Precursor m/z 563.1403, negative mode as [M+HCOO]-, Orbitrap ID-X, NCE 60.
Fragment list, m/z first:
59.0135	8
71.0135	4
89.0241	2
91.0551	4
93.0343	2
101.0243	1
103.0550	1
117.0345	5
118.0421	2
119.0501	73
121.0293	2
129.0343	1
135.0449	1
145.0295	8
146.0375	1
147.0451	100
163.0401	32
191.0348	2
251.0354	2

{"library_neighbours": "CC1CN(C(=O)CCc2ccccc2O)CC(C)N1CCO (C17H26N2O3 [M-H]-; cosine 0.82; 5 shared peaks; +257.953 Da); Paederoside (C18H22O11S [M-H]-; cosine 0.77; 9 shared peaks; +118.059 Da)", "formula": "C25H26O12", "precursor_ion": "C26H27O14-", "np_class": "Terpenoids; Monoterpenoids", "groups": "ester; lactone; phenol; alcohol; glycoside; benzene ring", "smiles": "C(O)C1OC(OC2OC=C3C(=O)OC4C=C(COC(=O)C=Cc5ccc(O)cc5)C2C34)C(O)C(O)C1O", "name": "10-O-Coumaroyl-10-O-deacetylasperuloside"}
